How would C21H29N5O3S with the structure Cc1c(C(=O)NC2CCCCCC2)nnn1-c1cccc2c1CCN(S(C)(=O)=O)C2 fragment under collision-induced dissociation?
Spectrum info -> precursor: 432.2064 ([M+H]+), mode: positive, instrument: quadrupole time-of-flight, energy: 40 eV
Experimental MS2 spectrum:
```
144.0813=31
158.0968=26
184.0805=100 [C9H14NOS+]
185.1076=21
213.1033=50
251.0859=98
291.0808=21
319.0869=30 [C14H15N4O3S+]
```
CCS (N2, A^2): 209.2
